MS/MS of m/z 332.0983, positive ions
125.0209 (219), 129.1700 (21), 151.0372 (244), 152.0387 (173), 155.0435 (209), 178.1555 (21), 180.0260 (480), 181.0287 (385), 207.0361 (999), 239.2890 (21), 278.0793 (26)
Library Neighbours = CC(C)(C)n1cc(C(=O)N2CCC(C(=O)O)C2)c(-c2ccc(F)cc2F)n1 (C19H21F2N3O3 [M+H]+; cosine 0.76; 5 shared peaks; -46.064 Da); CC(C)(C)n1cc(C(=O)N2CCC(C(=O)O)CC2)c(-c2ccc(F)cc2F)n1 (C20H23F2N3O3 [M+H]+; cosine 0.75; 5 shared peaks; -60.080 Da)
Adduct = [M+Na]+
Formula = C15H14F3N3O
Rdbe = 9
Groups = amide; benzene ring; pyrrolidine; pyrazole; aryl fluoride
Smiles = O=C(c1c[nH]nc1-c1c(F)cccc1F)N1CCCC1CF
Instrument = Bruker timsTOF Pro 2
Collision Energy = 60 eV
Ccs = 238.0
